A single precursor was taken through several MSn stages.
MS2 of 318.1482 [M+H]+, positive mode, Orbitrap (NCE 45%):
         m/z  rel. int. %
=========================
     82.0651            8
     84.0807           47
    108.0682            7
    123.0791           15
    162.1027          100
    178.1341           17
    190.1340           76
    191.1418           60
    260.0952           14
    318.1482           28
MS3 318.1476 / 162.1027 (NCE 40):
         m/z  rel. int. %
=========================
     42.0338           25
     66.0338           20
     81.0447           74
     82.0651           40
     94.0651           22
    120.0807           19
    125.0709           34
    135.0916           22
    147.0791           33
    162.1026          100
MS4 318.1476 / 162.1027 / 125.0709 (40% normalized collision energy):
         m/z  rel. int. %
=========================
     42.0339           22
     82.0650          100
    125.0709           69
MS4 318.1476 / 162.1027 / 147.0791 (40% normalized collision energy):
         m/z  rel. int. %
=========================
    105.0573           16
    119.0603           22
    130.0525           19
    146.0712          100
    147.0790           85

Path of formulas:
C16H21ClN5+, minus C7H9ClN2 gives C9H12N3+, minus CH3 gives C8H9N3+
What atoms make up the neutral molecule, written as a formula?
C16H20ClN5
Assigned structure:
Cc1cc(CNc2ccc(Cl)cn2)nc(N2CCCCC2)n1
